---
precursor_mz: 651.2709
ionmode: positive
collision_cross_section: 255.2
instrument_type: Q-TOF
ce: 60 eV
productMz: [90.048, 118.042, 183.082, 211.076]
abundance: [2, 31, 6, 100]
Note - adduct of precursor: [2M+H]+
Composition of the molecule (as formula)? C19H19NO4
functional_groups: carboxylic acid, amide, benzene ring, pyrrolidine
Write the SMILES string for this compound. O=C(O)C1CCCN1C(=O)c1ccc(COc2ccccc2)cc1
